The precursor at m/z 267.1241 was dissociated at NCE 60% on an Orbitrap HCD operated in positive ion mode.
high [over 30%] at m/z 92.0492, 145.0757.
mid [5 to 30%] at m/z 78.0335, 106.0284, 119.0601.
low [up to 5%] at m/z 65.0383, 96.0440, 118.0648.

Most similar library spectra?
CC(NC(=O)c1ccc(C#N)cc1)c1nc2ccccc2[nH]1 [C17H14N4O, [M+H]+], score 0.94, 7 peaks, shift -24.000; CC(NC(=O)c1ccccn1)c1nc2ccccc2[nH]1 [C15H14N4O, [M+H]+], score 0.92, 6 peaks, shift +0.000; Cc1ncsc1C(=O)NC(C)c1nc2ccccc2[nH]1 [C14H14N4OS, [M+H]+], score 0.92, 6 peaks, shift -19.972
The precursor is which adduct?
[M+H]+
Candidate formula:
C15H14N4O
Fragment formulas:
145.0757 C9H9N2+; 119.0601 C7H7N2+; 106.0284 C6H4NO+; 78.0335 C5H4N+
What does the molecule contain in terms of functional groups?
amide, benzene ring, pyridine, imidazole
Output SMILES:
CC(NC(=O)c1cccnc1)c1nc2ccccc2[nH]1
